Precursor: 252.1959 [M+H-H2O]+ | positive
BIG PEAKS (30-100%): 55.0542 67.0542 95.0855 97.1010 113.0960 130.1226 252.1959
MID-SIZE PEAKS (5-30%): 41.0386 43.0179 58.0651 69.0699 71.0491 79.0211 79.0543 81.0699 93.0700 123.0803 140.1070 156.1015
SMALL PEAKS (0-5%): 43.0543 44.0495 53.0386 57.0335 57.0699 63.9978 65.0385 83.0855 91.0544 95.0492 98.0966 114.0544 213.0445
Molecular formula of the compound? C15H27NO3. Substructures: amide; alcohol. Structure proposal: CC(NC(=O)CC1(O)CCCCC1)C1CCOCC1. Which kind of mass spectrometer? Orbitrap ID-X, MSn scans merged into one pseudo-MS2. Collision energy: stepped or merged NCE 20/30/40/60.
